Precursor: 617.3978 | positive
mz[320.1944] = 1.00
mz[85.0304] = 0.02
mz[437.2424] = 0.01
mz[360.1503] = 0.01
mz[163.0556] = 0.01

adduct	[2M+Na]+
formula	C15H27N3O3
fragments	320.1944 C15H27N3NaO3+
groups	amide; alcohol; tertiary amine; piperidine
smiles	CCN(CC(=O)N1CCCC(O)(CC(=O)NC)C1)C1CC1
instrument	Bruker timsTOF Pro 2
collision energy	40 eV
ccs	240.2
